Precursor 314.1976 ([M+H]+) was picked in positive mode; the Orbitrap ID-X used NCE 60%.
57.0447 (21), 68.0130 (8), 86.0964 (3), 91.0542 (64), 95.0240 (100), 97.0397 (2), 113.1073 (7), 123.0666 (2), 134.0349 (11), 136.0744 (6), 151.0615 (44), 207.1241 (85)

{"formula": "C17H23N5O", "diagnostic_ions": "91.0542 = benzyl/tropylium", "smiles": "CCCCN(C)c1ncc(C(=O)NCc2ccccc2)c(N)n1", "name": "4-AMINO-N-BENZYL-2-[BUTYL(METHYL)AMINO]PYRIMIDINE-5-CARBOXAMIDE"}
